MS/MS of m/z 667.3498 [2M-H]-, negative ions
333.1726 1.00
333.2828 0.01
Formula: C20H22N4O
Instrument: Bruker timsTOF Pro 2
Collision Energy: 40 eV
Ccs: 261.4
